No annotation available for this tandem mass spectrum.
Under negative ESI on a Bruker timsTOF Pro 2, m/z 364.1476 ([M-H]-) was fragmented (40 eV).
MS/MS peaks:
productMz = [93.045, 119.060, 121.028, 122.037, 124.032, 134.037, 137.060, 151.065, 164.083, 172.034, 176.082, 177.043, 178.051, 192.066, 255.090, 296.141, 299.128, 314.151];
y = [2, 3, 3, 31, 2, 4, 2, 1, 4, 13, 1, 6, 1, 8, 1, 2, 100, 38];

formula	C18H21F2N3O3
smiles	COc1ccc(CCNC(=O)C2CCCc3[nH]ncc32)cc1OC(F)F
